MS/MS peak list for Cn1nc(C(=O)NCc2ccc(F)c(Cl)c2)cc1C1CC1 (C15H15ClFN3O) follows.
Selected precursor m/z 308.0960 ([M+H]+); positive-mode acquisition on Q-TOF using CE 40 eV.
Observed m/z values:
high [over 30%]: m/z 143.006 [C7H5ClF+]; 149.071 [C8H9N2O+]
Collision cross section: 175.9
